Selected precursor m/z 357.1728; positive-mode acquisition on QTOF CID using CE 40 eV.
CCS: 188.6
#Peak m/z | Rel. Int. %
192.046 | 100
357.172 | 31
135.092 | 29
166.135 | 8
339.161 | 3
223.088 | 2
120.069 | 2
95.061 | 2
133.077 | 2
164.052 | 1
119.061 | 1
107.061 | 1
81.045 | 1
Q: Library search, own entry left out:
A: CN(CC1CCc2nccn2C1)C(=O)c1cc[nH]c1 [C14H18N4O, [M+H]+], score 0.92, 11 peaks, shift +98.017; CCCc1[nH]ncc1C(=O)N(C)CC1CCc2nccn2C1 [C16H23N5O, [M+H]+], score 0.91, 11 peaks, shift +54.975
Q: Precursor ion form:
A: [M+H]+
Q: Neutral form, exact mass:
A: 356.1649
Q: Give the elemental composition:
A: C19H21FN4O2
Q: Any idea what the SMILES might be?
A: CN(CC1CCc2nccn2C1)C(=O)c1cc2c(cc1F)NC(=O)CC2
